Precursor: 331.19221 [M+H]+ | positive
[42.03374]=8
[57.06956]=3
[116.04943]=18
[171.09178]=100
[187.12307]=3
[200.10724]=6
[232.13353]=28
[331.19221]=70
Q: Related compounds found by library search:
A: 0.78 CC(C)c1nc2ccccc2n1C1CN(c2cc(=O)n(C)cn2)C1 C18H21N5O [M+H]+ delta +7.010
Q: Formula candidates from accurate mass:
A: C21H22N4 (+1.5 ppm), C17H27FO5 (+2.1 ppm), C15H29F3O2S (+2.7 ppm), C13H26N6O2S (+3.4 ppm); 15 CHNOPSFCl formulas within 5 ppm
Q: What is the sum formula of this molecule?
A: C21H22N4
Q: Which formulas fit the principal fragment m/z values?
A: 171.09178 C11H11N2+; 116.04943 C8H6N+; 42.03374 C2H4N+
Q: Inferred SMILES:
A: CC(C)c1nc2ccccc2n1C1CN(Cc2cccc(C#N)c2)C1
Q: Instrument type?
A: Orbitrap ID-X
Q: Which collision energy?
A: 20% (normalized)
